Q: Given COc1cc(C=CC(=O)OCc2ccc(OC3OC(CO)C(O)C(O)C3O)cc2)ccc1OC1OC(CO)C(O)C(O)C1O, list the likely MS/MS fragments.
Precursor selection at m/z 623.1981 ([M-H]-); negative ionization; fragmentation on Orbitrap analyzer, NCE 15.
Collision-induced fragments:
193.0498 | 408 C10H9O4-
355.1031 | 111 C16H19O9-
461.1444 | 999 C23H25O10-
